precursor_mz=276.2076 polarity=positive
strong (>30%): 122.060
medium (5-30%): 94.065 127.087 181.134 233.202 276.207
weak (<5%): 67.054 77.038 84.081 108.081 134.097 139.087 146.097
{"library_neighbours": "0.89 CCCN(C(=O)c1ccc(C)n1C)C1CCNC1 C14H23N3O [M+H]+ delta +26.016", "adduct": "[M+H]+", "neutral_mass": "275.1998", "formula": "C16H25N3O", "fragments": "181.134 C10H17N2O+, 122.060 C7H8NO+, 94.065 C6H8N+", "smiles": "N1(C(=O)c2ccc(C)n2C)CCC(NCC2CC2)CC1", "instrument": "Bruker timsTOF Pro 2", "collision_energy": "20/40/60 eV combined", "ccs": "167.3"}
